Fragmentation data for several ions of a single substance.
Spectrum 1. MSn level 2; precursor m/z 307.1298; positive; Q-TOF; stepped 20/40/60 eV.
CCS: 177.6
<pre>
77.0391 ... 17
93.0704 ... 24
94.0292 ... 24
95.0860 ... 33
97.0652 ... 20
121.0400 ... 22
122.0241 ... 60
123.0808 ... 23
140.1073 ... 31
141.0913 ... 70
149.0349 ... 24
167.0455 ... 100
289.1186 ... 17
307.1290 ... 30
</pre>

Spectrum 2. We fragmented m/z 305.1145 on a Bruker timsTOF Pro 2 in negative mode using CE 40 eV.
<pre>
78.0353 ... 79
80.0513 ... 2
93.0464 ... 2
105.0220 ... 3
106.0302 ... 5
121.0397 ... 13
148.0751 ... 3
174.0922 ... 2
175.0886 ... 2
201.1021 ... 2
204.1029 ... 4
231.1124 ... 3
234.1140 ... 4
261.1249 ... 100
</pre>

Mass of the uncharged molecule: 306.1225 from 307.1298 as [M+H]+, 306.1218 from 305.1145 as [M-H]-.
1. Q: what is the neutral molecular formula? C15H18N2O5
2. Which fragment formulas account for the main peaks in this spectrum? from the [M+H]+ precursor, 167.0455 C7H7N2O3+, 141.0913 C8H13O2+, 140.1073 C8H14NO+, 122.0241 C6H4NO2+, 95.0860 C7H11+
3. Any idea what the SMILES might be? C1CC(NC(=O)c2cccc(C(=O)O)n2)CC2(CCOC2)O1
4. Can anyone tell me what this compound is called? 6-({2,6-dioxaspiro[4.5]decan-9-yl}carbamoyl)pyridine-2-carboxylic acid
